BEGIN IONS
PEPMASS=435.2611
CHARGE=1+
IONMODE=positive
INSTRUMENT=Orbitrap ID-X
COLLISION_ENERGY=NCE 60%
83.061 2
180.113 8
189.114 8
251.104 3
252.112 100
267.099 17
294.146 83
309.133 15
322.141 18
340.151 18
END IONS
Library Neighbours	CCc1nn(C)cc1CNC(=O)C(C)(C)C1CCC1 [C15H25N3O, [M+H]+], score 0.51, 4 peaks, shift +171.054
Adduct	[M+H]+
Formula	C23H30N8O
Class	Piperazines
Smiles	c1nc(Nc2ccc(N3CCNCC3)cn2)nc2c1cc(C(=O)N(C)C)n2C1CCCC1
Name	Ribociclib
